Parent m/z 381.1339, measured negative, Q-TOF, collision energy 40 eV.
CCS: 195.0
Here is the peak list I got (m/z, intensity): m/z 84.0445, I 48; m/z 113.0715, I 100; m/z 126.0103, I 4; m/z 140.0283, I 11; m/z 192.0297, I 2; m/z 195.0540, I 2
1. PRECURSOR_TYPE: [M+HCOO]-
2. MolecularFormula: C16H21ClN4O2
3. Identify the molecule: N-[1-(4-chlorophenyl)pyrrolidin-3-yl]-3-acetamidoazetidine-1-carboxamide
4. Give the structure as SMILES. CC(=O)NC1CN(C(=O)NC2CCN(c3ccc(Cl)cc3)C2)C1
